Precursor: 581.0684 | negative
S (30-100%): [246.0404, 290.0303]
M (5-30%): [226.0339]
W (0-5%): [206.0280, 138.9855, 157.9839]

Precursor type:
[2M-H]-
Candidate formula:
C11H11F2NO4S
Main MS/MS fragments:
246.0404 C10H10F2NO2S-; 226.0339 C10H9FNO2S-; 206.0280 C10H8NO2S-
Structural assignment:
O=C(O)c1ccc(S(=O)(=O)N2CCC(F)C2)cc1F
Which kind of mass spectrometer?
Bruker timsTOF Pro 2
Which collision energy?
20/40/60 eV combined
CCS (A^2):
208.8
